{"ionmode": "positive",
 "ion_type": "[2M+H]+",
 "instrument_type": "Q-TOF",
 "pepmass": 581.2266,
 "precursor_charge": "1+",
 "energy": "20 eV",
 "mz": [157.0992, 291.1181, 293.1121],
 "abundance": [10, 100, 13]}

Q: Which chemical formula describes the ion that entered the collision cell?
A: C30H37N4O4S2+
Q: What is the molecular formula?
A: C15H18N2O2S
Q: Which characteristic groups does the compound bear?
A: alcohol; urea; benzene ring; pyrrolidine; thiophene
Q: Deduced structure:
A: CC1CC(O)CN1C(=O)NCc1cc2ccccc2s1
